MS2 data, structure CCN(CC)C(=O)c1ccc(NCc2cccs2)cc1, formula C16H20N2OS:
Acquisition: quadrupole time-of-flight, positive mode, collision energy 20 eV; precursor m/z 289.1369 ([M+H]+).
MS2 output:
* 97.011/0.06 "C5H5S+"
* 100.076/0.05 "C5H10NO+"
* 216.048/1.00 "C12H10NOS+"
* 218.046/0.06
* 289.137/0.33 "C16H21N2OS+"
CCS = 172.8
